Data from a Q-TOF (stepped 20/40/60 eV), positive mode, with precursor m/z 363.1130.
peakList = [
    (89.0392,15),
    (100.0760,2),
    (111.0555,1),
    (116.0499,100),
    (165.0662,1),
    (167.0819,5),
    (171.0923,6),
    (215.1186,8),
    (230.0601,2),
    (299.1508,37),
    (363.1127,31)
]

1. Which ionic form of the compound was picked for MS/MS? [M+H]+
2. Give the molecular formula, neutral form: C16H18N4O4S
3. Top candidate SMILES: c1c(C#N)cccc1CS(=O)(=O)NCC1CCC(c2nc(C)no2)O1
4. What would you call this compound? 1-(3-cyanophenyl)-N-{[(2R,5S)-5-(3-methyl-1,2,4-oxadiazol-5-yl)oxolan-2-yl]methyl}methanesulfonamide
